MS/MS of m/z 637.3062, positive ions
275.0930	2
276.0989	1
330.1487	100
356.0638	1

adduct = [2M+Na]+
formula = C17H22FNO3
smiles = O=C(CCC1CCCO1)Nc1ccc(F)cc1OCC1CC1
instrument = Bruker timsTOF Pro 2
collision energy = 60 eV
ccs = 242.7
